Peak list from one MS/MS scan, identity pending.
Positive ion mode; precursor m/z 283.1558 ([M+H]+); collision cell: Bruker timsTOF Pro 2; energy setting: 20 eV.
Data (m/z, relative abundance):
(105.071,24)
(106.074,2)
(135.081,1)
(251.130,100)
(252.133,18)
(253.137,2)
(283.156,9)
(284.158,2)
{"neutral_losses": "CH4O (methanol) to 251.130", "formula": "C16H18N4O", "rdbe": "10", "groups": "methoxy, nitrile, benzene ring", "smiles": "COCc1ccccc1CNc1nnc(C)c(C)c1C#N", "name": "3-({[2-(methoxymethyl)phenyl]methyl}amino)-5,6-dimethylpyridazine-4-carbonitrile"}
